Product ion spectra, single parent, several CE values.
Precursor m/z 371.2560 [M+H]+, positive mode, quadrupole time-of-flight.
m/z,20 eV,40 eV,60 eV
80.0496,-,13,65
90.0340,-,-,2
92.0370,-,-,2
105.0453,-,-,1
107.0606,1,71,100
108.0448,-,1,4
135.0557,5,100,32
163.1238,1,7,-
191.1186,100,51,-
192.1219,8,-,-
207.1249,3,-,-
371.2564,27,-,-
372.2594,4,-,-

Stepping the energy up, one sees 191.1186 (C11H15N2O+) lose its lead to 107.0606 (C6H7N2+).
- Determine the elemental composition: C20H30N6O
- Compound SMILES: C(C)c1nc(C2CCN(C(=O)c3cnn(C(C)CC)c3C3CC3)CC2)n[nH]1
